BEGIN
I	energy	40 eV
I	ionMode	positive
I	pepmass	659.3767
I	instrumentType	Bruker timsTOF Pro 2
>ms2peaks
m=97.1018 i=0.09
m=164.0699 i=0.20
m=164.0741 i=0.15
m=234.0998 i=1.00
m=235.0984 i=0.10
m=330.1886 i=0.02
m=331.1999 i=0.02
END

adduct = [2M+H]+
formula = C17H23N5O2
rdbe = 9
smiles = CC1CCCCC1OCC(=O)Nc1ccc(Cc2nnn[nH]2)cc1
name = 2-[(2-methylcyclohexyl)oxy]-N-{4-[(1H-1,2,3,4-tetrazol-5-yl)methyl]phenyl}acetamide
